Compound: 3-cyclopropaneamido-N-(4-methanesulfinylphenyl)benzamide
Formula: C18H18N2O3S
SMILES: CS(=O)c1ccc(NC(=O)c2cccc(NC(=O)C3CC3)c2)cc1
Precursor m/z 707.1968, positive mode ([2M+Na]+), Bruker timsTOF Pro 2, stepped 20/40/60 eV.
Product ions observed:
275.0792 / 8
275.0866 / 6
365.0933 / 100
CCS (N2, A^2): 254.2
